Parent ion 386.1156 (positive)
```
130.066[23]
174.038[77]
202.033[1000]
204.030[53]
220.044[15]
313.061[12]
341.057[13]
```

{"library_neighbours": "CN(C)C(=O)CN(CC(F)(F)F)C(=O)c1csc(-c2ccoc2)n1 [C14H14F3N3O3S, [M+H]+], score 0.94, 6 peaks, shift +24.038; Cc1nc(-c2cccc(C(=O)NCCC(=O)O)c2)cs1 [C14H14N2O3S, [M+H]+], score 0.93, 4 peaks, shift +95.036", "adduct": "[M+H]+", "neutral_mass": "385.1072", "formula": "C17H18F3N3O2S", "fragments": "174.038 C10H8NS+", "rdbe": "9", "smiles": "Cc1ccc(-c2nc(C(=O)N(CC(=O)N(C)C)CC(F)(F)F)cs2)cc1", "instrument": "Bruker timsTOF Pro 2", "collision_energy": "40 eV", "ccs": "182.8"}
